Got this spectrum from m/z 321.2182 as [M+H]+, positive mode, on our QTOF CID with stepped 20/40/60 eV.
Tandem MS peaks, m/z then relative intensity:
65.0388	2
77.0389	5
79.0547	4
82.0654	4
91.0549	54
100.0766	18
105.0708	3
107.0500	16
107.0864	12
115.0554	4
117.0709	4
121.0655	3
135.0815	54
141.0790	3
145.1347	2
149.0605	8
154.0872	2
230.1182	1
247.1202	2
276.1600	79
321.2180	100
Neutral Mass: 320.2100
Neutral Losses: C2H7N (dimethylamine or ethylamine) to 276.1600
Formula: C18H28N2O3
Rdbe: 6
Smiles: c1cccc(CCC(=O)N2CC(O)CC2CN(C)C)c1OCC
